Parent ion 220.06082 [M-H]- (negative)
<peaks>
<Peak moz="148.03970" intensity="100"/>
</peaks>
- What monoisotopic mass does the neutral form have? 221.0688
- Give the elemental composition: C11H11NO4
- Determine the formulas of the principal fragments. 148.03970 C8H6NO2-
- Assigned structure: Cc1ccc2oc(=O)n(CCC(=O)O)c2c1
- MS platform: Orbitrap ID-X
- CE: 20% (normalized)
